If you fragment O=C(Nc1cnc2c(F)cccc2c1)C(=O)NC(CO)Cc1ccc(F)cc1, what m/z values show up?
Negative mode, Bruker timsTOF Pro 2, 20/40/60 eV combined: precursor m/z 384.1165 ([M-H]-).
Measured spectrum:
strong (>30%): 161.052 [C9H6FN2-] 384.117 [C20H16F2N3O3-]
medium (5-30%): 134.041 [C8H5FN-] 194.063 [C10H9FNO2-]
weak (<5%): 88.004 222.057 [C11H9FNO3-] 232.052 [C11H7FN3O2-]
CCS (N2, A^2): 194.4
